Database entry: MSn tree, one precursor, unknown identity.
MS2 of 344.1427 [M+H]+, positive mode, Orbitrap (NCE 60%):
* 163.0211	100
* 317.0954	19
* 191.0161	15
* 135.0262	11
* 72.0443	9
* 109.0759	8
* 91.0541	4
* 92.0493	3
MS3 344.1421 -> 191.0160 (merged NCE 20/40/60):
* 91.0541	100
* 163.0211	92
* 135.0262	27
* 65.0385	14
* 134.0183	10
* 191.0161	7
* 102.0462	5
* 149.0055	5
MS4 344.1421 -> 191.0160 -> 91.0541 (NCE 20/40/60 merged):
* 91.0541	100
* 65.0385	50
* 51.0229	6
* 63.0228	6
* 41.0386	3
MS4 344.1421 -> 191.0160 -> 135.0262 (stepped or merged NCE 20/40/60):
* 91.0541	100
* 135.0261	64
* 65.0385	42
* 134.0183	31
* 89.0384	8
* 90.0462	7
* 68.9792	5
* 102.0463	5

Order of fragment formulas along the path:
C18H22N3O2S+ -(C8H15N3)-> C10H7O2S+ -(C2O2)-> C8H7S+
- Formula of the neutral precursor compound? C18H21N3O2S
- Best-matching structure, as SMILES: CN(C)C(=O)c1cc2c(s1)CCC(C(=O)NCc1ccncc1)C2
- Proposed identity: N2,N2-DIMETHYL-N5-[(PYRIDIN-4-YL)METHYL]-4,5,6,7-TETRAHYDRO-1-BENZOTHIOPHENE-2,5-DICARBOXAMIDE
